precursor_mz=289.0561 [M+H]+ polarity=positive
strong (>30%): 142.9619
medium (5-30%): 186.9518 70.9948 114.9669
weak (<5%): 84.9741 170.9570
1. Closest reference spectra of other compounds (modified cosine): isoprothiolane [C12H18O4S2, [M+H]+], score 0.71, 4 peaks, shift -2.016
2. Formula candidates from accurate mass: C12H16O4S2 (-0.6 ppm), C8H13FO10 (-1.6 ppm), C12H8N4O5 (-2.2 ppm), C9H17FO5S2 (-4.6 ppm); 23 CHNOPSFCl formulas within 5 ppm
3. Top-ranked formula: C12H16O4S2
4. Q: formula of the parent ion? C12H17O4S2+
5. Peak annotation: 186.9518 C6H3O3S2+, 142.9619 C5H3OS2+, 114.9669 C4H3S2+
6. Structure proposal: CC(C)OC(=O)C(C(=O)OC(C)C)=C1SC=CS1
7. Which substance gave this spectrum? malotilate
8. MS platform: Orbitrap ID-X
9. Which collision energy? NCE 60
